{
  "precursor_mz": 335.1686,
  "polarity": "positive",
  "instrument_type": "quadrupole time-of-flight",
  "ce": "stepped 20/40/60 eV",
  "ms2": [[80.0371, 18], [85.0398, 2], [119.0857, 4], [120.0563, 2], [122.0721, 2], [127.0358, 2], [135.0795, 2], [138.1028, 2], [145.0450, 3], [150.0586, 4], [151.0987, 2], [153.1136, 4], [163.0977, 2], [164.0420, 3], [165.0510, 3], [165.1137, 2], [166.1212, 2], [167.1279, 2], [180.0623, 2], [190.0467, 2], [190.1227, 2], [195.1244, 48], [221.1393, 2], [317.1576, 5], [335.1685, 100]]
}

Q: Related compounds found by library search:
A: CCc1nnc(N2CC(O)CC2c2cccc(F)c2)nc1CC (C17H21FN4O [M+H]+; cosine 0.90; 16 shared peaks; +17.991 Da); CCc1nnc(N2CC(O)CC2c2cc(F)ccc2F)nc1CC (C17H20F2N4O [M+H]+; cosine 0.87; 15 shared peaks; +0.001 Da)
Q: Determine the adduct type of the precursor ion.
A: [M+H]+
Q: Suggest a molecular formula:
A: C17H20F2N4O
Q: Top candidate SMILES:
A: CCc1nnc(N2CC(O)CC2c2ccc(F)c(F)c2)nc1CC
